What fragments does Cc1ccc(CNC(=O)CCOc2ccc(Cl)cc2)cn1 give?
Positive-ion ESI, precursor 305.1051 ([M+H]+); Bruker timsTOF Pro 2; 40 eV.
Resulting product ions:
m/z 94.0650, 51 (C6H8N+) / 106.0653, 513 (C7H8N+) / 107.0731, 645 (C7H9N+) / 120.0813, 53 (C8H10N+) / 121.0766, 999 (C7H9N2+) / 123.0920, 59 (C7H11N2+) / 149.0716, 148 (C8H9N2O+) / 177.1025, 66 (C10H13N2O+).
Collision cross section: 160.4
